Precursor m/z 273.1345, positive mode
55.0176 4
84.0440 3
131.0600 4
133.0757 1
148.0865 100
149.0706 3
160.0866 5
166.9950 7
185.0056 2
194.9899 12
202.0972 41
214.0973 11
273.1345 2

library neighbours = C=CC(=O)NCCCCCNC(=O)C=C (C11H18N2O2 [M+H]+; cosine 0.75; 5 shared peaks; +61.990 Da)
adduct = [M+H]+
neutral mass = 272.1273
candidate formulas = C10H21FO7 (+0.3 ppm), C14H16N4O2 (-0.4 ppm), C11H20ClF3N2 (+1.9 ppm), C9H19F3N4S (-3.8 ppm), C8H22Cl2N6 (-4.0 ppm); 11 CHNOPSFCl formulas within 5 ppm
formula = C14H16N4O2
precursor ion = C14H17N4O2+
fragments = 214.0973 C12H12N3O+; 202.0972 C11H12N3O+; 160.0866 C9H10N3+; 148.0865 C8H10N3+; 55.0176 C3H3O+
smiles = CCc1cccnc1-c1noc(C2CN(C(C)=O)C2)n1
name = 1-{3-[3-(3-ethylpyridin-2-yl)-1,2,4-oxadiazol-5-yl]azetidin-1-yl}ethan-1-one
instrument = Orbitrap ID-X
collision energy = NCE 30
